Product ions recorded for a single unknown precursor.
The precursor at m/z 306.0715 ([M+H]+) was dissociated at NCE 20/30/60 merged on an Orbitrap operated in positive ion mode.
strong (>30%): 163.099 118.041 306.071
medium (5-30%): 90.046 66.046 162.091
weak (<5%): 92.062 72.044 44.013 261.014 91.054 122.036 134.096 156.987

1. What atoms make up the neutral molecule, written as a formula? C16H16ClNOS
2. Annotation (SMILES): CCNC(=O)c1ccc(CSc2ccc(Cl)cc2)cc1
